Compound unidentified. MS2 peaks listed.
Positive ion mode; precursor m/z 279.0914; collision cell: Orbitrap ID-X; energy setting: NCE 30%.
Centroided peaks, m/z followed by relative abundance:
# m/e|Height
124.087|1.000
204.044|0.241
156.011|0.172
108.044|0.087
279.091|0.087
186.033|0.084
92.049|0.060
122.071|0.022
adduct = [M+H]+
neutral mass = 278.0837
precursor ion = C12H15N4O2S+
fragments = 186.033 C6H8N3O2S+; 156.011 C6H6NO2S+; 124.087 C6H10N3+; 92.049 C6H6N+
formula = C12H14N4O2S
rdbe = 8
class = Benzenesulfonamides
groups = aniline nitrogen; sulfonamide; benzene ring; pyrimidine
smiles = Cc1cc(NS(=O)(=O)c2ccc(N)cc2)nc(C)n1
name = Sulfisomidine
